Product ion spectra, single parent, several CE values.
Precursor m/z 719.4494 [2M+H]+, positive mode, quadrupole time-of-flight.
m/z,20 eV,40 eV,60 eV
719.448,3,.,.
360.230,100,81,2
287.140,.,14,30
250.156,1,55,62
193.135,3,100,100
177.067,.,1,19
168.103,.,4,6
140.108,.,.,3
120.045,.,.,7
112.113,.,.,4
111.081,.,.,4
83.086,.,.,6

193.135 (C11H17N2O+) becomes the base peak at high energy, while 360.230 (C20H30N3O3+) holds that role at low energy.
{"fragments": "360.230 C20H30N3O3+; 287.140 C16H19N2O3+; 250.156 C13H20N3O2+; 193.135 C11H17N2O+; 177.067 C9H9N2O2+", "formula": "C20H29N3O3", "smiles": "CCN(CC)C(=O)c1cccc(NC(=O)CNC(=O)C2CCCCC2)c1"}
